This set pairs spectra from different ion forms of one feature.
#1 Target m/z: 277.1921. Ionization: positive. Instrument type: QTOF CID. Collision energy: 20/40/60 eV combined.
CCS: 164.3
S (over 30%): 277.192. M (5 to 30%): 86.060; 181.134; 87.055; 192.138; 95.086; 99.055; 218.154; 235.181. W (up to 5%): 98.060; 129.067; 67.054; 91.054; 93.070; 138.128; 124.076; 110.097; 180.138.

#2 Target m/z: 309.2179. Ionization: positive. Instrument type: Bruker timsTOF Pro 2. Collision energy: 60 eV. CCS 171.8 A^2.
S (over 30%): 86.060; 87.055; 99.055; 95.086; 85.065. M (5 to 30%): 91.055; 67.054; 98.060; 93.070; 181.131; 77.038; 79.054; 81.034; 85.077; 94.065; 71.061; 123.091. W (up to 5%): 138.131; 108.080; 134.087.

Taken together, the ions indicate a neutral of 308.2110 from 277.1921 as [M+H-CH3OH]+; 308.2106 from 309.2179 as [M+H]+.
1. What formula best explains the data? C17H28N2O3
2. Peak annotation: from the [M+H]+ precursor, 99.055 C4H7N2O+, 95.086 C7H11+, 91.055 C7H7+, 86.060 C4H8NO+, 85.065 C5H9O+
3. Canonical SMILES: COC(C(=O)N1CCN(C(C)=O)C2(CCCCC2)C1)C1CC1
